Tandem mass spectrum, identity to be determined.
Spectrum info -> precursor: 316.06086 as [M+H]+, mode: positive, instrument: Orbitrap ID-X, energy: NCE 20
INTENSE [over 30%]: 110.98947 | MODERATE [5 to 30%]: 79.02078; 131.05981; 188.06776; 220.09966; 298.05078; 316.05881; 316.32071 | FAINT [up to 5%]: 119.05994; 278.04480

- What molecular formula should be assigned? C14H12F3NO2S
- Annotation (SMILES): c1(C(=O)NCC(O)(c2ccccc2)C(F)(F)F)ccsc1
